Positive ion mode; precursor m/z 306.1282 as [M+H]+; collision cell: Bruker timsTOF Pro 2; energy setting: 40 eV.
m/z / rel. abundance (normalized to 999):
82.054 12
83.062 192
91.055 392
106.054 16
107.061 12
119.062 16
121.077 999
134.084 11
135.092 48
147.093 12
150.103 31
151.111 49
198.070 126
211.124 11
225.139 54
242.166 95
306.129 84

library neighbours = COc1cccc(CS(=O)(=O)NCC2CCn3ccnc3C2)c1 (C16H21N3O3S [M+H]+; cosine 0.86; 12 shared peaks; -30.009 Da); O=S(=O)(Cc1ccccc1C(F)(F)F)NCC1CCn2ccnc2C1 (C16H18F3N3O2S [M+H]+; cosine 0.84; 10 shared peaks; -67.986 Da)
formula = C15H19N3O2S
precursor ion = C15H20N3O2S+
fragments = 198.070 C8H12N3OS+; 135.092 C8H11N2+; 121.077 C7H9N2+; 91.055 C7H7+; 83.062 C4H7N2+
diagnostic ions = 91.055 = benzyl/tropylium
groups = sulfonamide, benzene ring, imidazole
smiles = C1CC(CNS(=O)(=O)Cc2ccccc2)Cc2nccn21
